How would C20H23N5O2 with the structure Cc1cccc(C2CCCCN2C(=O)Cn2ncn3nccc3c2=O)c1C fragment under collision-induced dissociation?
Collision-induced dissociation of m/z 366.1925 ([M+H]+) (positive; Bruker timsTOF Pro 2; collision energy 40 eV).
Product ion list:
95.0247:0.13
119.0863:0.10 C9H11+
145.1018:0.02 C11H13+
149.0464:1.00 C6H5N4O+
173.1334:0.09 C13H17+
177.0416:0.02 C7H5N4O2+
190.1604:0.04 C13H20N+
218.0642:0.03
CCS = 183.8
